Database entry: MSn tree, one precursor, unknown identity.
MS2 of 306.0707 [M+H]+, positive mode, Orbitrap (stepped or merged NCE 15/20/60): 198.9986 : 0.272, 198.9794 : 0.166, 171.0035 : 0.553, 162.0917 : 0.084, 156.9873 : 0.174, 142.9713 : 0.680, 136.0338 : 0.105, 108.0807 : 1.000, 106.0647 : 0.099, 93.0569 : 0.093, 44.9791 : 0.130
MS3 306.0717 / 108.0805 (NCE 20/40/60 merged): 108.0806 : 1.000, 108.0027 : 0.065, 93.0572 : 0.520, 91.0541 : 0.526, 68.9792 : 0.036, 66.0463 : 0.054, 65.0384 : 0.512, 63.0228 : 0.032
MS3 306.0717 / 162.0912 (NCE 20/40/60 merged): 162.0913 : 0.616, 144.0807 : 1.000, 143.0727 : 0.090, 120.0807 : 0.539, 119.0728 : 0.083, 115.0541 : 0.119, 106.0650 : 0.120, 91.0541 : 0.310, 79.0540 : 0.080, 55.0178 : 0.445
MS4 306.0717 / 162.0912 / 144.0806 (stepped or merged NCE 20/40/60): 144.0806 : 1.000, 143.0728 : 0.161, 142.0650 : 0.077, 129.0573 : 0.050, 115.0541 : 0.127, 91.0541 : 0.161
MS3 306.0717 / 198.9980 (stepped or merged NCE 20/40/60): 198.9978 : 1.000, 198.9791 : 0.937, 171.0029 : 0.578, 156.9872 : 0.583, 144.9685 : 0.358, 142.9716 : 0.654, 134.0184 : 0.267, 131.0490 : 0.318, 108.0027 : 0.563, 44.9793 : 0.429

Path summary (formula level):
C16H17ClNOS+, minus C9H7ClOS gives C7H10N+
C16H17ClNOS+, minus C6H5ClS gives C10H12NO+, minus H2O gives C10H10N+
C16H17ClNOS+, minus C7H9N gives C9H8ClOS+
Q: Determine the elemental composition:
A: C16H16ClNOS
Q: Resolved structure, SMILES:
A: Cc1ccc(NC(=O)CCSc2ccc(Cl)cc2)cc1
Q: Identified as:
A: 3-[(4-chlorophenyl)sulfanyl]-N-(4-methylphenyl)propanamide
